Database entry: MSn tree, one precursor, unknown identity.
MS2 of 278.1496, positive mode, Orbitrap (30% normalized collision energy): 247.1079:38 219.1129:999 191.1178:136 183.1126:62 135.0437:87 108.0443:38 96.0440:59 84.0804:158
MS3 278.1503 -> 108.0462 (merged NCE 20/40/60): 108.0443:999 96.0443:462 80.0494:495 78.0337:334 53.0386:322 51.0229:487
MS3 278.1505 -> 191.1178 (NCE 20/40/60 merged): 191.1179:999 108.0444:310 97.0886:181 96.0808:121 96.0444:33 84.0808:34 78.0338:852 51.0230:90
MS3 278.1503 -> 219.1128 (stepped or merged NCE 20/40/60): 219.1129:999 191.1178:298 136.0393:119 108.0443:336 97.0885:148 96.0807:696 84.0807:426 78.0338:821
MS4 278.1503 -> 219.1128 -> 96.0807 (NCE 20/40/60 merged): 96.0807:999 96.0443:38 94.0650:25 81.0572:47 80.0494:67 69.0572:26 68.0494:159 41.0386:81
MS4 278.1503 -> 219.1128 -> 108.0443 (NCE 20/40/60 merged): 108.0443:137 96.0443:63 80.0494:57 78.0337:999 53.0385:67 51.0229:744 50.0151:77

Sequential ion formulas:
C14H20N3O3+ -(C3H5NO2)-> C11H15N2O+
C14H20N3O3+ -(C2H5NO)-> C12H15N2O2+ -(C6H5NO2)-> C6H10N+
C14H20N3O3+ -(C2H5NO)-> C12H15N2O2+ -(C6H9NO)-> C6H6NO+
1. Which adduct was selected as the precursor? [M+H]+
2. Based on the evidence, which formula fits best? C14H19N3O3
3. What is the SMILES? CNC(=O)C1CCCCN1C(=O)COc1cccnc1
